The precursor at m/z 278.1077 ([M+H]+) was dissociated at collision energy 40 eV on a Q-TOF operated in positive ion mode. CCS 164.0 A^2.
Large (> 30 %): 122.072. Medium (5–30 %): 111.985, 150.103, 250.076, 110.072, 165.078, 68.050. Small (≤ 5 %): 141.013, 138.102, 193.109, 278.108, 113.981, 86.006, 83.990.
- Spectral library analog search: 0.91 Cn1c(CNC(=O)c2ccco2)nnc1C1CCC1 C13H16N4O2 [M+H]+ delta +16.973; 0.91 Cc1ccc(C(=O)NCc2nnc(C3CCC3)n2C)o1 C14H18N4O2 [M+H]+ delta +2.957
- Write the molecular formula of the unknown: C12H15N5OS
- Assign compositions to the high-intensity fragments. 250.076 C10H12N5OS+, 150.103 C8H12N3+, 122.072 C6H8N3+, 111.985 C4H2NOS+, 110.072 C5H8N3+
- Which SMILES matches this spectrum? Cn1c(CNC(=O)c2cscn2)nnc1C1CCC1
